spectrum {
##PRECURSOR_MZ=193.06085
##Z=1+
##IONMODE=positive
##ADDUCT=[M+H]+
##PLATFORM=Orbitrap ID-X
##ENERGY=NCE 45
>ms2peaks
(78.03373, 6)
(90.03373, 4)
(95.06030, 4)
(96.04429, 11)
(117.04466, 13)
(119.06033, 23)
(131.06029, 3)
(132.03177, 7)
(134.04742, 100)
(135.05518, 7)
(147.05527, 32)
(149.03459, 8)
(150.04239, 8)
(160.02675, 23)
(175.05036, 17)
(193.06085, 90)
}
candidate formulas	C9H8N2O3 (+0.4 ppm), C7H10F2N2S (+1.6 ppm)
formula	C9H8N2O3
groups	carboxylic acid, methoxy, pyridine, imidazole
name	7-METHOXYIMIDAZO[1,2-A]PYRIDINE-8-CARBOXYLIC ACID
smiles	COc1ccn2ccnc2c1C(=O)O
